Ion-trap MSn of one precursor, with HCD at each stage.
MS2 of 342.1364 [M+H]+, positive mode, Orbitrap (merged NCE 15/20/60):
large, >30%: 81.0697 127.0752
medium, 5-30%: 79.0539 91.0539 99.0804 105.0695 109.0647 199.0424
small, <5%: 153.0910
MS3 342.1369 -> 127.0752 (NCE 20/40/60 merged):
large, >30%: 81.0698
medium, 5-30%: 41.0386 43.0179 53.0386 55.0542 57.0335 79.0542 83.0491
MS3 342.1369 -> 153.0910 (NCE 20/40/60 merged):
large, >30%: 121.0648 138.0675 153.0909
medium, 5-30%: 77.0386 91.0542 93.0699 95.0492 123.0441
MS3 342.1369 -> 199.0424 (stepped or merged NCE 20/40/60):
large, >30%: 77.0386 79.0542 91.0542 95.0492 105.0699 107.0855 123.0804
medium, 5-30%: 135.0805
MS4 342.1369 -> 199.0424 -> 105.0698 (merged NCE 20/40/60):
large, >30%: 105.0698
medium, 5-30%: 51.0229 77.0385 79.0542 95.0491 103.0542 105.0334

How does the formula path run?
C16H24NO5S+ -(C9H13NO3S)-> C7H11O2+
C16H24NO5S+ -(C7H13NO2)-> C9H11O3S+ -(CH2O3S)-> C8H9+
Molecular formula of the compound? C16H23NO5S. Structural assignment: COc1ccc(S(=O)(=O)NC(=O)C2CCCOCC2)c(C)c1C.
